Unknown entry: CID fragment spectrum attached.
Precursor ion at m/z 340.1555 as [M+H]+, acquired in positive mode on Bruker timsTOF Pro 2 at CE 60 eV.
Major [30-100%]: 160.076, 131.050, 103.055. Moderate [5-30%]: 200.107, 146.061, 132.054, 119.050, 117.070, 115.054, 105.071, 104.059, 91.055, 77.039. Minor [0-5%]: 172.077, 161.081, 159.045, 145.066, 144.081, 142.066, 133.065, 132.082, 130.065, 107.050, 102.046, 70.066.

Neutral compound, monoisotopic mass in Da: 339.1471. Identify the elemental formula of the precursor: C20H22NO4+. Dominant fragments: 160.076 C10H10NO+; 146.061 C9H8NO+; 131.050 C9H7O+; 119.050 C8H7O+; 115.054 C9H7+; 103.055 C8H7+; 91.055 C7H7+; 77.039 C6H5+. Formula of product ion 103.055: C8H7+. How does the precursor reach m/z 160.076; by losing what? C10H12O3. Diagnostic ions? 91.055 = benzyl/tropylium, 77.039 = phenyl. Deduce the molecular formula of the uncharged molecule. C20H21NO4. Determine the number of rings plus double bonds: 11. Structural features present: carboxylic acid; amide; benzene ring; pyrrolidine. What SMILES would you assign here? O=C(O)c1ccccc1CCC(=O)N1CCC(Oc2ccccc2)C1.
